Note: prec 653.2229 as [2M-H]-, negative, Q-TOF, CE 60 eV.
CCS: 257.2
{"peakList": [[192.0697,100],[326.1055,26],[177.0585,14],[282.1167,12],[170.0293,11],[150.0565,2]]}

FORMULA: C15H21NO5S
FRAGMENTS: 326.1055 C15H20NO5S-, 192.0697 C7H14NO3S-, 177.0585 C7H13O3S-
SMILES: O=C(O)c1ccc(CNS(=O)(=O)CCC2CCOCC2)cc1
